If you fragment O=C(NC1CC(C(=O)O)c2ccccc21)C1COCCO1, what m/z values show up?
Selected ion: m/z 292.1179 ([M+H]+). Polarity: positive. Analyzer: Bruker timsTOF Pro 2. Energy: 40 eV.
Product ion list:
# W 0-5%
132.066 [C5H10NO3+], 143.050 [C10H7O+], 161.060 [C10H9O2+]
# M 5-30%
87.045 [C4H7O2+], 91.055 [C7H7+], 105.071 [C8H9+], 117.070 [C9H9+], 132.081 [C9H10N+]
# S 30-100%
115.055 [C9H7+], 133.065 [C9H9O+]
